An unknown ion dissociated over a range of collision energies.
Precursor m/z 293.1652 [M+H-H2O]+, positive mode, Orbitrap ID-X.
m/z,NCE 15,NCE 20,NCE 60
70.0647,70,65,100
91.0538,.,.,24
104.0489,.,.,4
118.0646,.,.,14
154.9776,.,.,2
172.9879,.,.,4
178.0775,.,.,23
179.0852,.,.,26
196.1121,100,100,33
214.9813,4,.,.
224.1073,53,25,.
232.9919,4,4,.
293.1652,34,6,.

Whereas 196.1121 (C14H14N+) is the most intense fragment under gentle conditions, 70.0647 (C4H8N+) prevails under harsh ones.
Question: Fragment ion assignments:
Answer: 224.1073 C15H14NO+; 196.1121 C14H14N+; 179.0852 C14H11+; 178.0775 C14H10+; 118.0646 C8H8N+; 91.0538 C7H7+; 70.0647 C4H8N+
Question: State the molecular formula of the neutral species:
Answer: C19H22N2O2
Question: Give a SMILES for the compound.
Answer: O=C(NC(c1ccccc1)C(O)c1ccccc1)C1CCCN1
